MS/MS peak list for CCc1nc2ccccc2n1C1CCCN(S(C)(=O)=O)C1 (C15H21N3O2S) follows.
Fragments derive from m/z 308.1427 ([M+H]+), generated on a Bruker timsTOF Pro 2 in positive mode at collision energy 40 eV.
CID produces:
162.0588 39 C6H12NO2S+
147.0920 8 C9H11N2+
108.0119 19 C2H6NO2S+
84.0815 100 C5H10N+
83.0737 8 C5H9N+
82.0659 4 C5H8N+
CCS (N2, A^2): 170.3
